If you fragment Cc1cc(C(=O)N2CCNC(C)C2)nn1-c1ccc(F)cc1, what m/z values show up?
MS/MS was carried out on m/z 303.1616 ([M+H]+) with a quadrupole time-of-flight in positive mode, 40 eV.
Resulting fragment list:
strong (>30%): 203.062
medium (5-30%): 202.078 160.044 134.041
weak (<5%): 246.105 148.056
